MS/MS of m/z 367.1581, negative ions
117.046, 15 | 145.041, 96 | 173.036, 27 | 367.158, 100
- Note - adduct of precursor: [M-H]-
- Deduce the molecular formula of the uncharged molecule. C20H21FN4O2
- Putative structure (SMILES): O=C(Cn1c(=O)[nH]c2ccccc21)N1CCN(Cc2cccc(F)c2)CC1
- What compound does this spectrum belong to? 1-(2-{4-[(3-fluorophenyl)methyl]piperazin-1-yl}-2-oxoethyl)-2,3-dihydro-1H-1,3-benzodiazol-2-one
- Instrument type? Bruker timsTOF Pro 2
- Which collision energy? 20/40/60 eV combined
- Collision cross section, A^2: 187.1
